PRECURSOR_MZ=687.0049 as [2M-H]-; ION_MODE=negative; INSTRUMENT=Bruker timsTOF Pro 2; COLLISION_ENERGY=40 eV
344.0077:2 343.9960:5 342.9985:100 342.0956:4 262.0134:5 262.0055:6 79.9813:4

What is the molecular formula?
C13H13ClN2O3S2
2D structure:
Cc1c(Cl)cccc1C(=O)NCc1ccc(S(N)(=O)=O)s1
